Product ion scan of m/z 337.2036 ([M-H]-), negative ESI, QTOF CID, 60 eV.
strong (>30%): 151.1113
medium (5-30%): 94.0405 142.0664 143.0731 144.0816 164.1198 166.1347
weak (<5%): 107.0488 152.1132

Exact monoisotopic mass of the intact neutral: 338.2107. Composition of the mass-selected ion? C20H25N4O-. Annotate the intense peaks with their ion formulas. 166.1347 C9H16N3-, 164.1198 C9H14N3-, 144.0816 C10H10N-, 142.0664 C10H8N-, 94.0405 C4H4N3-. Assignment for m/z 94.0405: C4H4N3-. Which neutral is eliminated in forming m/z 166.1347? C11H9NO. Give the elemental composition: C20H26N4O. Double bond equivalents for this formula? 10. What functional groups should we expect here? amide, benzene ring, indole, pyrazole. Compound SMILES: Cc1cccc2c(CC(=O)Nc3cc(CCC(C)C)nn3C)c[nH]c12.
